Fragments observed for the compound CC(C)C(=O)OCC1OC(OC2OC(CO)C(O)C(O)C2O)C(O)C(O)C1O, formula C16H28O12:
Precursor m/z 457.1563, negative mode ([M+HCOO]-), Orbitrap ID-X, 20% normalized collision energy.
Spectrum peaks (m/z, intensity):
323.0963 = 100%
411.1484 = 30%
87.0450 = 25%
87.0086 = 3%
44.9981 = 3%
101.0246 = 3%
457.1535 = 3%
143.0350 = 3%
